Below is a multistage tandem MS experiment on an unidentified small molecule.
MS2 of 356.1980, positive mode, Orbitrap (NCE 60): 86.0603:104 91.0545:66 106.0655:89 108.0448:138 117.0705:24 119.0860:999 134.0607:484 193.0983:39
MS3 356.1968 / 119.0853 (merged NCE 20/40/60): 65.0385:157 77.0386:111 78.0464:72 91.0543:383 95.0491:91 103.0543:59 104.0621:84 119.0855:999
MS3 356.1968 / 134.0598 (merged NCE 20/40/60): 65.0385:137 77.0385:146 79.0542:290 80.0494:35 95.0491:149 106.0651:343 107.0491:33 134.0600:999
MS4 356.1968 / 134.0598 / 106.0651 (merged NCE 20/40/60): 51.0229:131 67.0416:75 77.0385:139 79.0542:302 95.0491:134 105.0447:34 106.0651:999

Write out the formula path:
C20H26N3O3+, minus C11H15N3O3 gives C9H11+
C20H26N3O3+, minus C12H18N2O2 gives C8H8NO+, minus CO gives C7H8N+
- Note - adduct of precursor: [M+NH4]+
- Best-fit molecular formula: C20H22N2O3
- Output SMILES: N1(C(=O)Cc2cc(C)ccc2C)CC(C(=O)NC)Oc2ccccc21
